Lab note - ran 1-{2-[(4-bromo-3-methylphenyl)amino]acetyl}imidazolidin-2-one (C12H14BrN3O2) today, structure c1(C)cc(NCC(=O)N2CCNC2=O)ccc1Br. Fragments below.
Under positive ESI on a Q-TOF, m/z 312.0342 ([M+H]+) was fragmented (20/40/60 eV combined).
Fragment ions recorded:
(87.0558,11) [C3H7N2O+] | (91.0550,7) [C7H7+] | (118.0658,15) [C8H8N+] | (119.0730,15) [C8H9N+] | (120.0811,7) [C8H10N+] | (127.0506,61) [C5H7N2O2+] | (197.9914,100) [C8H9BrN+] | (312.0344,11) [C12H15BrN3O2+]
CCS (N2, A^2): 163.7
